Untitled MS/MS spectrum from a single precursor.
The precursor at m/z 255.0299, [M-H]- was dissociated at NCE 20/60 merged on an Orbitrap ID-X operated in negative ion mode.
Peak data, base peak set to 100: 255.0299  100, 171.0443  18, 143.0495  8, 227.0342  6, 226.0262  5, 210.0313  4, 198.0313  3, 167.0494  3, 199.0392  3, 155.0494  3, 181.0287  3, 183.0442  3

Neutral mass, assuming [M-H]-: 255.0299 + 1.0073 = 256.0372 Da.
Entry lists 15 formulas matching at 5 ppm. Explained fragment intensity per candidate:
C14H8O5 0.0 ppm, 100%
C12H10F2O2S +0.9 ppm, 95%
C6H10ClFN4O4 -1.1 ppm, 100%
C11H9FO6 -4.5 ppm, 49%
Parsimony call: C14H8O5 (0.0 ppm, RDBE 11) beats C6H10ClFN4O4, which covers the fragments equally but needs more heteroatom kinds.
Candidate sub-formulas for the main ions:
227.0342 C13H7O4-, loss of carbon monoxide (CO)
226.0262 C13H6O4-, loss of CHO
210.0313 C13H6O3-, loss of CHO2
198.0313 C12H6O3-, loss of C2HO2
167.0494 C12H7O-, loss of C2O4
Everything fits Anthragallol, C14H8O5, SMILES O=C1c2ccccc2C(=O)c2c1cc(O)c(O)c2O.
NP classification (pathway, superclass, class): Polyketides; Polycyclic aromatic polyketides; Anthraquinones and anthrones
